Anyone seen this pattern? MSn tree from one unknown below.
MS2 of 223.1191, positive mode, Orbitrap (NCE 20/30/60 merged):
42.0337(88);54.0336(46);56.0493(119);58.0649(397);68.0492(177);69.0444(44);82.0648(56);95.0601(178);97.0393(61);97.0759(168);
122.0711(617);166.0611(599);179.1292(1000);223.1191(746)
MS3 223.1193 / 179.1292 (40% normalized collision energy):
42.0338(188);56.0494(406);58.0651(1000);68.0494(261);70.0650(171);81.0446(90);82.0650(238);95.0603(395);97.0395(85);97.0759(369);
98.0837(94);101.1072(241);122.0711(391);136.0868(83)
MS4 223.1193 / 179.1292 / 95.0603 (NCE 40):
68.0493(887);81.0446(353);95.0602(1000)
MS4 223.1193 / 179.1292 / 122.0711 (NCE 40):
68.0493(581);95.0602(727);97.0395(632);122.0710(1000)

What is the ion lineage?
C10H15N4O2+, minus CO2 gives C9H15N4+, minus C3H7N gives C6H8N3+
adduct: [M+H]+
formula: C10H14N4O2
smiles: CN1CCN(c2cnc(C(=O)O)cn2)CC1
